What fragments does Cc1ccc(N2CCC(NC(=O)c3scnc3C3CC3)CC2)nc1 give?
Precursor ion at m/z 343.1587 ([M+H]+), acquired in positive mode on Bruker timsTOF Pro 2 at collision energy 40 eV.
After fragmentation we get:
92.050 6 C6H6N+
97.011 21
121.077 100 C7H9N2+
124.022 47 C6H6NS+
147.092 18 C9H11N2+
152.017 21 C7H6NOS+
160.100 2 C10H12N2+
173.108 4 C11H13N2+
175.123 23 C11H15N2+
CCS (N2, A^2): 185.5
